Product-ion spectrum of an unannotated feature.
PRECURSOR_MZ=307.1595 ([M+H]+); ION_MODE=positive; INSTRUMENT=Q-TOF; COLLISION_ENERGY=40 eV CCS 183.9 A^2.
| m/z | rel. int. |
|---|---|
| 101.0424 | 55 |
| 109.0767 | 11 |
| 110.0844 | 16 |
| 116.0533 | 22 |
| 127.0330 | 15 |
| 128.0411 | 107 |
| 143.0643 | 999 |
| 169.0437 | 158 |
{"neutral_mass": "306.1514", "precursor_ion": "C15H23N4OS+", "fragments": "169.0437 C7H9N2OS+; 143.0643 C6H11N2S+; 128.0411 C5H8N2S+", "formula": "C15H22N4OS", "rdbe": "7", "groups": "nitrile, urea, thiazole", "smiles": "CCc1nc(NC(=O)NCC2CCC(C#N)CC2)sc1C"}
